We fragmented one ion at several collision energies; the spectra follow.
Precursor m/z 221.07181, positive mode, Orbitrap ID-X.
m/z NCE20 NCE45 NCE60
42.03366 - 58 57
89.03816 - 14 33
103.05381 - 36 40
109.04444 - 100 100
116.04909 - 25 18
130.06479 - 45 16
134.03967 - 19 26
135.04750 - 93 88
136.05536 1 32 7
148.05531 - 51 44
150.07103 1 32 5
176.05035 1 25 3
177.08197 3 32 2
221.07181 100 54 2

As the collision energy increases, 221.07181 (C11H10FN2O2+) gives way to 109.04444 (C7H6F+) as the dominant ion.
Adduct: [M+H]+
Formula: C11H9FN2O2
Smiles: Cn1cc(-c2ccc(F)c(C(=O)O)c2)cn1
